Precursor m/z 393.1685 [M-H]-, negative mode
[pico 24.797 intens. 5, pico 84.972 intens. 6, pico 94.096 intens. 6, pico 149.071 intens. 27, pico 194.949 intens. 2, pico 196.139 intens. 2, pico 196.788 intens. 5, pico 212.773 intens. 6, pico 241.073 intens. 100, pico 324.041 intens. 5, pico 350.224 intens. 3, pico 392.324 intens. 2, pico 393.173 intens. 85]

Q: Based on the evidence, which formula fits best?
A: C20H22N6O3
Q: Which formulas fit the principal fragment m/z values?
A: 241.073 C12H9N4O2-, 149.071 C8H9N2O-
Q: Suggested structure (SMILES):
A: n1c(C)c(CCC(=O)Nc2ccc(C(=O)NC)cc2)c(C)n2ncc(C(N)=O)c12
Q: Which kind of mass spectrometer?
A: Bruker timsTOF Pro 2
Q: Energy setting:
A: 20 eV
Q: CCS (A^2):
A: 212.4
